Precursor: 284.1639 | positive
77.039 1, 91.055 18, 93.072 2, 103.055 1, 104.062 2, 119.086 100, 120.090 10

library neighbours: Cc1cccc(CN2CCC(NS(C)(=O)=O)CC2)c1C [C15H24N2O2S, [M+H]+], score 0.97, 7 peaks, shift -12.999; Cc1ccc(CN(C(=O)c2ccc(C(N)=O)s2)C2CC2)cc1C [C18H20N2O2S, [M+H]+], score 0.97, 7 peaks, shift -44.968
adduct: [M+H]+
neutral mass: 283.1572
candidate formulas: C18H21NO2 (-2.1 ppm), C13H24F3NS (-5.4 ppm), C12H27Cl2N3 (-5.6 ppm), C15H22FNO3 (-6.2 ppm); 19 CHNOPSFCl formulas within 10 ppm
formula: C18H21NO2
fragments: 119.086 C9H11+, 91.055 C7H7+
groups: carboxylic acid, secondary amine, benzene ring
smiles: Cc1ccc(CNC(Cc2ccccc2)C(=O)O)c(C)c1
instrument: Bruker timsTOF Pro 2
collision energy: 40 eV
ccs: 165.2
